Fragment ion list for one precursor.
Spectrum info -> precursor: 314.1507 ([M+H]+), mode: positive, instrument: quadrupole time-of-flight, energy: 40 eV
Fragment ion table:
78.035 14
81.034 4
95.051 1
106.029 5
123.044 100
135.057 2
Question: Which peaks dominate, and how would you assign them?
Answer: 123.044 C7H7O2+, 106.029 C6H4NO+, 81.034 C5H5O+, 78.035 C5H4N+
Question: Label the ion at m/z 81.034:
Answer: C5H5O+
Question: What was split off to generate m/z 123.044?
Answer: C10H13N3O
Question: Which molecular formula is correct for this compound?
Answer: C17H19N3O3
Question: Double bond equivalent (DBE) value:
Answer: 10
Question: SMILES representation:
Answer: N1(C(=O)c2ccccn2)CCC(NC(=O)c2cc(C)oc2C)C1
Question: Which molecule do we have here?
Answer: 2,5-dimethyl-N-[1-(pyridine-2-carbonyl)pyrrolidin-3-yl]furan-3-carboxamide
